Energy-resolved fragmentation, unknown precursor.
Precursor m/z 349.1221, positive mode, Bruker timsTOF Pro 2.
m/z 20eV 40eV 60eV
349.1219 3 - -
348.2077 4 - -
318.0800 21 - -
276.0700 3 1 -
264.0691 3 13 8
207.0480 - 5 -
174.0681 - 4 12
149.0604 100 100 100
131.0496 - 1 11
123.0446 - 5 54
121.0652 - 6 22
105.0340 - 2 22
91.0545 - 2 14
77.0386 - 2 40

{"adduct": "[M+H]+", "fragments": "318.0800 C16H16NO4S+; 174.0681 C11H10O2+; 149.0604 C9H9O2+; 131.0496 C9H7O+; 123.0446 C7H7O2+; 121.0652 C8H9O+; 105.0340 C7H5O+; 91.0545 C7H7+", "formula": "C17H20N2O4S", "smiles": "Cc1csc(=O)n1CCC(=O)N(C)Cc1ccc2c(c1)OCCO2"}
